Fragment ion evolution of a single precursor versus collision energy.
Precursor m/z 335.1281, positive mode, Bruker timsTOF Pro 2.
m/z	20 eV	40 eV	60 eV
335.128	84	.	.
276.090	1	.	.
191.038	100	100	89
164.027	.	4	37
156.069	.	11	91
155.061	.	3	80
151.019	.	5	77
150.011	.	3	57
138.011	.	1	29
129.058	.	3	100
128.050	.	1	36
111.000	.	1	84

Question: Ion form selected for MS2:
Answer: [M+H]+
Question: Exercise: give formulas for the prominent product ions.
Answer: 191.038 C10H8ClN2+, 156.069 C10H8N2+, 155.061 C10H7N2+, 128.050 C9H6N+, 111.000 C6H4Cl+
Question: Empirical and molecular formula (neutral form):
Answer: C16H19ClN4O2
Question: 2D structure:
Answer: CNC(=O)C1CN(Cc2ccn(-c3ccc(Cl)cc3)n2)CCO1
Question: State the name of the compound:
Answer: 4-{[1-(4-chlorophenyl)-1H-pyrazol-3-yl]methyl}-N-methylmorpholine-2-carboxamide
